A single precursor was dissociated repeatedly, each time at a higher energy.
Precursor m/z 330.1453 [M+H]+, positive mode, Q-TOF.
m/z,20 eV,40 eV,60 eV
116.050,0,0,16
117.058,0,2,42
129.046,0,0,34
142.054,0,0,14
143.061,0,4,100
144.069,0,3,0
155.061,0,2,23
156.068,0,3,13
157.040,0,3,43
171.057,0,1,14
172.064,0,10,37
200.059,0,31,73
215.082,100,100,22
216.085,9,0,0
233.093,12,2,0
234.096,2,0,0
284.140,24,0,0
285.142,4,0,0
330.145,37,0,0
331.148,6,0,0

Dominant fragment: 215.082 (C12H11N2O2+) at low energy, 143.061 (C9H7N2+) at high energy.
Fragments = 284.140 C16H18N3O2+; 215.082 C12H11N2O2+; 200.059 C11H8N2O2+; 172.064 C10H8N2O+; 171.057 C10H7N2O+; 156.068 C10H8N2+; 155.061 C10H7N2+; 143.061 C9H7N2+
Formula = C17H19N3O4
Name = (2R)-1-[1-(2-methoxy-5-methylphenyl)-1H-pyrazole-3-carbonyl]pyrrolidine-2-carboxylic acid
Smiles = C(=O)(O)C1CCCN1C(=O)c1ccn(-c2cc(C)ccc2OC)n1
